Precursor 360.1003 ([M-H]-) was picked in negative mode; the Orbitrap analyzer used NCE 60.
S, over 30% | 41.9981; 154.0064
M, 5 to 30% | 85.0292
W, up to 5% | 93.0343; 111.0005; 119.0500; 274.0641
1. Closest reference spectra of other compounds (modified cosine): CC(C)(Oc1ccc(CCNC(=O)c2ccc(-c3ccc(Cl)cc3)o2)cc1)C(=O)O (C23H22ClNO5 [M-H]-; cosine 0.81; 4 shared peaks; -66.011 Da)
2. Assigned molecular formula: C19H20ClNO4
3. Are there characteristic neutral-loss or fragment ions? 41.9981 = cyanate
4. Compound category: Benzenoids > Benzene and substituted derivatives > Phenoxyacetic acid derivatives
5. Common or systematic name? bezafibrate
6. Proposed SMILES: CC(C)(Oc1ccc(CCNC(=O)c2ccc(Cl)cc2)cc1)C(=O)O
